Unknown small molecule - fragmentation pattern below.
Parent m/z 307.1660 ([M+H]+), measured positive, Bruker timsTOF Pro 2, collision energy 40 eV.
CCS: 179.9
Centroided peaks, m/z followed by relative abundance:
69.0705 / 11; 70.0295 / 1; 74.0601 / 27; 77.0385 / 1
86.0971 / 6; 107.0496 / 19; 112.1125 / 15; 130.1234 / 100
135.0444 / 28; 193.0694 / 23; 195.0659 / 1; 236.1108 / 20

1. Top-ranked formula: C16H22N2O4
2. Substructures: carboxylic acid, urea, benzene ring, morpholine
3. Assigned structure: CCCC1CN(C(=O)NCc2ccc(C(=O)O)cc2)CCO1
